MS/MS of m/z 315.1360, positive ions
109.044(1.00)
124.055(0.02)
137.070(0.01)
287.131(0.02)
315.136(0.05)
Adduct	[M+H]+
Formula	C15H15FN6O
Fragments	109.044 C7H6F+
Name	3-(4-fluorobenzyl)-7-(4-morpholinyl)-3H-[1,2,3]triazolo[4,5-d]pyrimidine
Smiles	Fc1ccc(Cn2nnc3c(N4CCOCC4)ncnc32)cc1
Instrument	Orbitrap ID-X
Collision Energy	NCE 45
